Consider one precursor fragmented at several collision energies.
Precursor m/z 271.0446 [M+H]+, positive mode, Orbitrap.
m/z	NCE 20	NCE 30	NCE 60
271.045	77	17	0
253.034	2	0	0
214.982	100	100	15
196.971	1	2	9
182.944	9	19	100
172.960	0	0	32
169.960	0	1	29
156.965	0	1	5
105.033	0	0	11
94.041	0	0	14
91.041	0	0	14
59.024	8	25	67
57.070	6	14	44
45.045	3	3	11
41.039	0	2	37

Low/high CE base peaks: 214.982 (C7H8BrN2O+) / 182.944 (C7H4BrO+).
Which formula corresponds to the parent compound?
C11H15BrN2O
Assign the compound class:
Benzoic acids and derivatives
Top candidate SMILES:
CCCCNNC(=O)c1ccc(Br)cc1
